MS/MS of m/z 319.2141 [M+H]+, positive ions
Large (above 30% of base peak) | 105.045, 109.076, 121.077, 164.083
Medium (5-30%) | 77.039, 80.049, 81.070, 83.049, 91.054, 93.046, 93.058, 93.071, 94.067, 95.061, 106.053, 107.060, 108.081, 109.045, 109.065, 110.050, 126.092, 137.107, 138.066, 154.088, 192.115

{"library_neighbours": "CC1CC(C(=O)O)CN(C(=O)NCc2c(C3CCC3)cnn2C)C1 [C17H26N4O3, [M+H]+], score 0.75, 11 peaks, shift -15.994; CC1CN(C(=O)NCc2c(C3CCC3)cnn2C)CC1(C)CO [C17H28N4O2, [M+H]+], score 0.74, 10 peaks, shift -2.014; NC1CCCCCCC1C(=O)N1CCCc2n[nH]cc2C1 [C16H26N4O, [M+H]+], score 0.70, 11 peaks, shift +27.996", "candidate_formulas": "C15H31N2O3P (-1.3 ppm), C17H26N4O2 (+3.9 ppm), C17H34OS2 (+5.4 ppm), C12H24F2N8 (-7.5 ppm), C14H27F5N2 (-8.2 ppm); 14 CHNOPSFCl formulas within 10 ppm", "formula": "C17H26N4O2", "fragments": "164.083 C8H10N3O+; 126.092 C7H12NO+; 121.077 C7H9N2+; 109.076 C6H9N2+; 105.045 C6H5N2+; 95.061 C5H7N2+; 94.067 C6H8N+; 77.039 C6H5+", "smiles": "Cn1ncc(C2CCC2)c1CNC(=O)N1CCC2CCC(O)C21", "instrument": "Bruker timsTOF Pro 2", "collision_energy": "60 eV", "ccs": "178.8"}
